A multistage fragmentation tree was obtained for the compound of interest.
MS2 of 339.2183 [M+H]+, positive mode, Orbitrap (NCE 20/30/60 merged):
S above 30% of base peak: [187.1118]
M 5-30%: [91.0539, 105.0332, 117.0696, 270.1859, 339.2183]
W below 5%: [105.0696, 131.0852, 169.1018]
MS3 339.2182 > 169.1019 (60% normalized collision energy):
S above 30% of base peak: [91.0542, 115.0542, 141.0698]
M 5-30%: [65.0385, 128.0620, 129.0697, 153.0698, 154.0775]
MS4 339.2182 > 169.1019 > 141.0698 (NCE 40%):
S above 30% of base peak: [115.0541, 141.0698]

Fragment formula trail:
C20H27N4O+ -(C7H14N4O)-> C13H13+ -(C2H4)-> C11H9+
formula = C20H26N4O
smiles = O=C(c1ccc(C2CCCCC2)cc1)N1CCCC(n2ccnn2)C1
